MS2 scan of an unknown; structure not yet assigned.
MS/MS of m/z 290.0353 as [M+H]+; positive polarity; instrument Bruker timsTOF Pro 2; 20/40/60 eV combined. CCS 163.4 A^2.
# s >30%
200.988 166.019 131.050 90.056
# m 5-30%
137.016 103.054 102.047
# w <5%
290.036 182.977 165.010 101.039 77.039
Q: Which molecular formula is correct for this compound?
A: C12H13Cl2NO3
Q: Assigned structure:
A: CN(CC(=O)O)C1c2cc(Cl)cc(Cl)c2CC1O
